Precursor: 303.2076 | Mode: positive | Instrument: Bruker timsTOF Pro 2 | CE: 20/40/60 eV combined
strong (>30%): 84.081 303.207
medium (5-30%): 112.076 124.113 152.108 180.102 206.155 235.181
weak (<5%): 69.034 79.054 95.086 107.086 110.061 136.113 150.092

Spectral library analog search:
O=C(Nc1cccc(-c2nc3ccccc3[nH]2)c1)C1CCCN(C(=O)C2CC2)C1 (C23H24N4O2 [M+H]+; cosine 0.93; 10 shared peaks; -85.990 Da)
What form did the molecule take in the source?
[M+H]+
Formula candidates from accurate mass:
C11H26N8S (+0.7 ppm), C15H27FN2O3 (-0.8 ppm), C18H26N2O2 (+3.0 ppm), C8H24F2N8O2 (+4.3 ppm); 12 CHNOPSFCl formulas within 10 ppm
Q: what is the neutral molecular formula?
C18H26N2O2
For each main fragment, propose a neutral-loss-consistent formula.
235.181 C14H23N2O+, 180.102 C10H14NO2+, 124.113 C8H14N+, 112.076 C6H10NO+, 84.081 C5H10N+
Structure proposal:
O=C(C1CC1)N1CCCC(C(=O)N2CC3CC=CCC3C2)C1
